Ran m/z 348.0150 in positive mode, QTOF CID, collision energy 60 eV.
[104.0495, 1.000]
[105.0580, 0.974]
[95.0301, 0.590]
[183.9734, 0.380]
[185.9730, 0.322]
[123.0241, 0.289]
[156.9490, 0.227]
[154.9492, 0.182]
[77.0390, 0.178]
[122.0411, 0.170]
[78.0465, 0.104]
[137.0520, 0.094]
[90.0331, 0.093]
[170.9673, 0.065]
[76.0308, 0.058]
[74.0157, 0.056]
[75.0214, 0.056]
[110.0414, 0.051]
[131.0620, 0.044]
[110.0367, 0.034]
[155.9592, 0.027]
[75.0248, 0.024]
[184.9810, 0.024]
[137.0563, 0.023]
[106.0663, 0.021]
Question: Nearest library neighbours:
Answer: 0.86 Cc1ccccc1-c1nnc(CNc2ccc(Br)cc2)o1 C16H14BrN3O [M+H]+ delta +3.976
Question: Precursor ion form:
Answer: [M+H]+
Question: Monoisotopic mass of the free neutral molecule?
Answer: 347.0070
Question: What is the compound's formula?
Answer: C15H11BrFN3O
Question: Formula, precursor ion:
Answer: C15H12BrFN3O+
Question: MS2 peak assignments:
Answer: 154.9492 C6H4Br+; 137.0520 C7H6FN2+; 104.0495 C7H6N+; 95.0301 C6H4F+; 90.0331 C6H4N+; 77.0390 C6H5+
Question: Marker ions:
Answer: 77.0390 = phenyl
Question: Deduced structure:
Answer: Fc1cccc(-c2nnc(CNc3ccc(Br)cc3)o2)c1
Question: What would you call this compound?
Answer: 4-bromo-N-{[5-(3-fluorophenyl)-1,3,4-oxadiazol-2-yl]methyl}aniline
